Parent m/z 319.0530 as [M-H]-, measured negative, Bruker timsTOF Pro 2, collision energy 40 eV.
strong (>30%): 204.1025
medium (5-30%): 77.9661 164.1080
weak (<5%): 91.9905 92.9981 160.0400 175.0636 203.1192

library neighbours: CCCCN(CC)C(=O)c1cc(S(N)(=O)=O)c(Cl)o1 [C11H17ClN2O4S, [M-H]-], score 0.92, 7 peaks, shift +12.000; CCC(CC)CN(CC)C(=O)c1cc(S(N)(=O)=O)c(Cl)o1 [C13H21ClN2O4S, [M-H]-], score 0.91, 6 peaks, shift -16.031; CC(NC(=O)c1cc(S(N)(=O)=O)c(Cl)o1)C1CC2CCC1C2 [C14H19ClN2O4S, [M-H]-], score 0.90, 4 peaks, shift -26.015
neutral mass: 320.0598
candidate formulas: C12H17ClN2O4S (+1.6 ppm), C12H14ClFN2O5 (+8.6 ppm), C7H15ClF2N6O2S (-9.7 ppm); 90 CHNOPSFCl formulas within 10 ppm
formula: C12H17ClN2O4S
fragments: 204.1025 C12H14NO2-; 160.0400 C9H6NO2-; 77.9661 NO2S-
groups: amide; sulfonamide; pyrrolidine; furan; aryl chloride
smiles: CCC1C(C)CCN1C(=O)c1cc(S(N)(=O)=O)c(Cl)o1
